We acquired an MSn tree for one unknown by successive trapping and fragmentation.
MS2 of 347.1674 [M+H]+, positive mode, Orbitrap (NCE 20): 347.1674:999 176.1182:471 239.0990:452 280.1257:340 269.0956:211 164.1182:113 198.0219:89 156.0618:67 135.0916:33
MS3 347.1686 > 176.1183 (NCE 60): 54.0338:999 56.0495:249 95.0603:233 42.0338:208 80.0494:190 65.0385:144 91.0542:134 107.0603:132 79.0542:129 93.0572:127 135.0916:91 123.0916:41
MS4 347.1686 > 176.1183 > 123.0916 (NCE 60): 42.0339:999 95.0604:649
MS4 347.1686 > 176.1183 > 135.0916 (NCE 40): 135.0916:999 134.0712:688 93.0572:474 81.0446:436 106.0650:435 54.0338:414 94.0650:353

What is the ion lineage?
C18H21F2N4O+ -(C8H7F2NO)-> C10H14N3+ -(C3H3N)-> C7H11N2+
C18H21F2N4O+ -(C8H7F2NO)-> C10H14N3+ -(C2H3N)-> C8H11N2+
1. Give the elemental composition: C18H20F2N4O
2. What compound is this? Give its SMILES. c1(C2CC2)cc2n(n1)CCN(CC(=O)NCc1cc(F)cc(F)c1)C2
